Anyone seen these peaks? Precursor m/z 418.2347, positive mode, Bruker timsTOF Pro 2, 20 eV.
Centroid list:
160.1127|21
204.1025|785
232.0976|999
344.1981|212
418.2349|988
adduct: [M+H]+
formula: C22H31N3O5
smiles: COC(=O)CC(C)N1CCN(C(=O)C(Cc2ccccc2)N2CCCOC2=O)CC1
